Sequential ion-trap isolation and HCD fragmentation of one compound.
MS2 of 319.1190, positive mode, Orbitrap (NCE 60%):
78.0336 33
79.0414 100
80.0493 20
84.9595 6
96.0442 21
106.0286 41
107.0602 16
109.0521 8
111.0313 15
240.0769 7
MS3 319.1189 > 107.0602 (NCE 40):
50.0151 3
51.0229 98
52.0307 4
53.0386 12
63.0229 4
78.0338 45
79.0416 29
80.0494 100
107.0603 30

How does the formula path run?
C18H15N4O2+ -(C12H8N2O2)-> C6H7N2+
ADDUCT: [M+H]+
FORMULA: C18H14N4O2
SMILES: O=C(Nc1ccccc1NC(=O)c1ccncc1)c1ccncc1
